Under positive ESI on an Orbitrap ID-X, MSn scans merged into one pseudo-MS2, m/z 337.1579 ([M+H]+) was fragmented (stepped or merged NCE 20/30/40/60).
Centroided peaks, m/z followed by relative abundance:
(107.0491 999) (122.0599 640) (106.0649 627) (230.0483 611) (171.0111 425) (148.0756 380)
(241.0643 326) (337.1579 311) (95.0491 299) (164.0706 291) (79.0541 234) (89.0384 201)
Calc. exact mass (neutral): 336.1508
Candidate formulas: C17H24N2O3S (-0.4 ppm), C25H20O (-2.4 ppm), C12H19F3N6O2 (-4.6 ppm); 24 CHNOPSFCl formulas within 5 ppm
Top-ranked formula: C17H24N2O3S
SMILES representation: CC(=O)NCc1ccc(S(=O)(=O)N2CC3(CCCCC3)C2)cc1
